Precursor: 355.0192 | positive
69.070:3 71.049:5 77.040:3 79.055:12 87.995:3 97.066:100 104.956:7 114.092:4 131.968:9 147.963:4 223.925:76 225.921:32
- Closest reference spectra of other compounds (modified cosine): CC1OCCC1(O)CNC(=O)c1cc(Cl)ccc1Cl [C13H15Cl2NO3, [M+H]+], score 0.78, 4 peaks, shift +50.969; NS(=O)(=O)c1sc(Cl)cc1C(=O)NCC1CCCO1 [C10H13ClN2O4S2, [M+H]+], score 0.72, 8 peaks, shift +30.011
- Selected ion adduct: [M+H]+
- Candidate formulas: C9H16Cl2O10 (-0.4 ppm), C11H15ClN2O5S2 (+2.4 ppm), C11H9F3N2O6S (-4.0 ppm), C12H7F5N2O3S (+6.1 ppm); 157 CHNOPSFCl formulas within 10 ppm
- Formula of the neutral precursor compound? C11H15ClN2O5S2
- Which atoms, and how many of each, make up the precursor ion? C11H16ClN2O5S2+
- Top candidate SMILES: NS(=O)(=O)c1sc(Cl)cc1C(=O)NCC(O)C1CCCO1
- Instrument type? Bruker timsTOF Pro 2
- Which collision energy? 40 eV
- CCS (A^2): 172.6
